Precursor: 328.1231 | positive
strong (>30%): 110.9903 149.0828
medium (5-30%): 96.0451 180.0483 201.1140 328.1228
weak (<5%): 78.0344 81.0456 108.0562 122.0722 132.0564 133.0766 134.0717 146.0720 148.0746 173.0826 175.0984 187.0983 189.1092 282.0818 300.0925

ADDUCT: [M+H]+
NEUTRAL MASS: 327.1154
FORMULA: C16H17N5OS
SMILES: Cc1cn2nc(NC3CCN(C(=O)c4cccs4)C3)ccc2n1
INSTRUMENT: Bruker timsTOF Pro 2
COLLISION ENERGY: 40 eV
CCS: 179.8
